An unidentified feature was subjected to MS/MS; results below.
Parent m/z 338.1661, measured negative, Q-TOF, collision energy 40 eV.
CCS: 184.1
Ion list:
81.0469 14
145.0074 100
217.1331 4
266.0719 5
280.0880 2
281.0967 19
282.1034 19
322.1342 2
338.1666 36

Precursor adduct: [M-H]-. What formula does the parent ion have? C15H24N5O2S-. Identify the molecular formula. C15H25N5O2S. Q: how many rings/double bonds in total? 6. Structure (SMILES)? Cn1cc(S(=O)(=O)Nc2cc(C(C)(C)C)nn2C(C)(C)C)cn1.
